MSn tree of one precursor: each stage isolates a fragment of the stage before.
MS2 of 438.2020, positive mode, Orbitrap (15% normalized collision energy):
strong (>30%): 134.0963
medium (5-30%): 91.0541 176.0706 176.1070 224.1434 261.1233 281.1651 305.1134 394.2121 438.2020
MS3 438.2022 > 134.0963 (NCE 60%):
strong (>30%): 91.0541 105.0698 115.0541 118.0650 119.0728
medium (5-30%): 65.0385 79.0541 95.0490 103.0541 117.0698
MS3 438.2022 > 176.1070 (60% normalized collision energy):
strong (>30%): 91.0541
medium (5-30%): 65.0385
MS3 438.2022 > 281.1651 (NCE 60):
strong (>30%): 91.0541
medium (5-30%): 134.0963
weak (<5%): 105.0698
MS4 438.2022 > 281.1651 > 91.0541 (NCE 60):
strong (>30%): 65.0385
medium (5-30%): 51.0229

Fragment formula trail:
C24H28N3O5+ -(C15H16N2O5)-> C9H12N+
C24H28N3O5+ -(C13H14N2O4)-> C11H14NO+
Ionization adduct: [M+H]+. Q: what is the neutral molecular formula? C24H27N3O5. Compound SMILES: O=C(NCC(=O)N1CCc2ccccc2C1)C1CC(O)CN1C(=O)OCc1ccccc1.
